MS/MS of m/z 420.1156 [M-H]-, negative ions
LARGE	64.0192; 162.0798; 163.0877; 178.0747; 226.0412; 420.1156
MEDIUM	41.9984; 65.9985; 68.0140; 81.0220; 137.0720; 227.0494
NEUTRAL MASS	421.1227
CANDIDATE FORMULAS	C20H24ClN3O3S (+0.4 ppm), C14H27F3N3O2PS2 (-1.3 ppm), C10H22ClF2N9O3S (+1.4 ppm), C13H30Cl2N5O2PS (-1.5 ppm), C13H21ClFN9O2S (+4.1 ppm); 97 CHNOPSFCl formulas within 5 ppm
FORMULA	C20H24ClN3O3S
DIAGNOSTIC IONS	41.9984 = cyanate
SMILES	Clc1ccccc1CC1CCCN1S(=O)(=O)c1c[nH]c(C(=O)N2CCCC2)c1
INSTRUMENT	Orbitrap ID-X, MSn scans merged into one pseudo-MS2
COLLISION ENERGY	stepped or merged NCE 20/40/45/60
